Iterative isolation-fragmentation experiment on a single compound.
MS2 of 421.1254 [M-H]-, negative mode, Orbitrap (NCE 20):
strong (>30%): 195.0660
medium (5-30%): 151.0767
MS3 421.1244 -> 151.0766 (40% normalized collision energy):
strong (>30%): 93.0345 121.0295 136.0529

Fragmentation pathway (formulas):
C19H21N2O9- -(C10H10N2O7)-> C9H11O2-
Q: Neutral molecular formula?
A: C19H22N2O9
Q: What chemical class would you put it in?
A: Nucleosides, nucleotides, and analogues / Pyrimidine nucleosides
Q: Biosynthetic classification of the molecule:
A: Carbohydrates / Nucleosides / Pyrimidine nucleos(t)ides
Q: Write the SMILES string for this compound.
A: COc1cc(C)c(C(=O)OC2C(O)C(CO)OC2n2ccc(=O)[nH]c2=O)c(OC)c1
Q: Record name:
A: kipukasin E
